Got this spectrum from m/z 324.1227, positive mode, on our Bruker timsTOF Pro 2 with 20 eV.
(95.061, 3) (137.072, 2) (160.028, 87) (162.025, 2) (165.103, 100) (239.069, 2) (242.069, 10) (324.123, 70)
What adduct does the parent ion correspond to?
[M+H]+
Molecular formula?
C14H18ClN5O2
Deduced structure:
COc1ncc(Cl)c(NC2CCCOC2c2cnn(C)c2)n1
